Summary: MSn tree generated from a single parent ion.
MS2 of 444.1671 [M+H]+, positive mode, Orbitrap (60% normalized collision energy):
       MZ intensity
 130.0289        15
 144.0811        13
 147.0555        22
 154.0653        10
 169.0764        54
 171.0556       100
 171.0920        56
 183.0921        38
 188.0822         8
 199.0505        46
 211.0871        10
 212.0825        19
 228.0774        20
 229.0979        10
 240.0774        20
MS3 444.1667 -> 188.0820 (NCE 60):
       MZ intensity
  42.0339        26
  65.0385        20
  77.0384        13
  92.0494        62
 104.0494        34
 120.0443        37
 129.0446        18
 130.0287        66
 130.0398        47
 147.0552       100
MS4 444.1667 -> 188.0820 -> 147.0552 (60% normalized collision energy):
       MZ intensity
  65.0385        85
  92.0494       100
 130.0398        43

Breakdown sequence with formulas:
C24H22N5O4+ -(C14H12N2O3)-> C10H10N3O+ -(C2H3N)-> C8H7N2O+
What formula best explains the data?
C24H21N5O4
Can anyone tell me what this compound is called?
Cottoquinazoline F
Propose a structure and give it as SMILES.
CC1NC2N(C1=O)c1ccccc1C21CC2C(=O)N(C)C(O1)c1nc3ccccc3c(=O)n12
